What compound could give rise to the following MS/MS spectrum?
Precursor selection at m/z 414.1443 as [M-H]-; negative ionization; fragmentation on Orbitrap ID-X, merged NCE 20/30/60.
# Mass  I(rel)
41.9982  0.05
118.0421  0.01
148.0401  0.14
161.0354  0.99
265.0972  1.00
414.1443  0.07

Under [M-H]-, neutral M equals 414.1443 + 1.0073 = 415.1516 Da.
With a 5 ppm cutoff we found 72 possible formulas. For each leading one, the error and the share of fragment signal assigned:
C17H18FN9O3 -0.2 ppm, 100%
C18H22N7O3P -1.4 ppm, 100%
C20H17N9O2 +2.5 ppm, 100%
C24H21N3O4 -3.9 ppm, 100%
NOTE: C24H21N3O4 and C20H17N9O2 tie on coverage -> reporting C24H21N3O4 (-3.9 ppm, RDBE 16)
Assigned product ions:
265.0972 C16H13N2O2-, loss of C8H7NO2
161.0354 C8H5N2O2-, loss of C16H15NO2
148.0401 C8H6NO2-, loss of C16H14N2O2
41.9982 CNO-, loss of C23H20N2O3; cyanate
Compound: c1(Cn2c(=O)n(CCc3ccccc3)c(=O)c3ccccc32)ccc(C(=O)NO)cc1; Formula: C24H21N3O4
